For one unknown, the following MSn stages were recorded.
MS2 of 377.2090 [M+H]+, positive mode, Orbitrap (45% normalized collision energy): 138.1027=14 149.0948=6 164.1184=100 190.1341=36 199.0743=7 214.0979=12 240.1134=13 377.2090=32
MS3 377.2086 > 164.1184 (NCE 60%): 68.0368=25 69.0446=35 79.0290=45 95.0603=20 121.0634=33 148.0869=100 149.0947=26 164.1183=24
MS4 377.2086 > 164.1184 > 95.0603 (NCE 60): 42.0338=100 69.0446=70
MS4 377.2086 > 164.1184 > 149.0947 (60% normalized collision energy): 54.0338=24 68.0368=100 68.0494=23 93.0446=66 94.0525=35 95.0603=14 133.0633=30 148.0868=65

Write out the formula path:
C21H25N6O+ -(C12H11N3O)-> C9H14N3+ -(CH3)-> C8H11N3+
Give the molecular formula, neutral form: C21H24N6O. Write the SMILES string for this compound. CC(C)c1nccc(N2CCN(c3cc(=O)[nH]nc3-c3ccccc3)CC2)n1.
